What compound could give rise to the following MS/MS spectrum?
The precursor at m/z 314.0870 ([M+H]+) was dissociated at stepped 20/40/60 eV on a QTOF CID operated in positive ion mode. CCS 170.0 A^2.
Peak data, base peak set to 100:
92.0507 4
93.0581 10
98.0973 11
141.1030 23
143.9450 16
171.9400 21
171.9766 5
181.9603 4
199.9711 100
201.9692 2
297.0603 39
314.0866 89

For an [M+H]+ ion, the uncharged species has mass 314.0870 - 1.0073 = 313.0797 Da.
Elemental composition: C13H20BrN3O, +2.4 ppm, RDBE 5.
Annotated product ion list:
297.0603 C13H18BrN2O+, loss of ammonia (H3N)
199.9711 C7H7BrNO+, loss of C6H14N2
171.9766 C6H7BrN+, loss of C7H14N2O
171.9400 C5H3BrNO+, loss of C8H18N2
143.9450 C4H3BrN+, loss of C9H18N2O
141.1030 C7H13N2O+, loss of C6H8BrN
98.0973 C6H12N+, loss of C7H9BrN2O
93.0581 C6H7N+, loss of C7H14BrN2O
92.0507 C6H6N+, loss of C7H15BrN2O
Putative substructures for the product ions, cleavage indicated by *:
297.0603 *CC1CCCCN1C(=O)c1cc(Br)cn1CC
199.9711 *C(=O)c1cc(Br)cn1CC
171.9766 *c1cc(Br)cn1CC
171.9400 *C(=O)c1cc(Br)cn1*
Identification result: 1-[1-(4-bromo-1-ethyl-1H-pyrrole-2-carbonyl)piperidin-2-yl]methanamine (C13H20BrN3O) with SMILES CCn1cc(Br)cc1C(=O)N1CCCCC1CN.
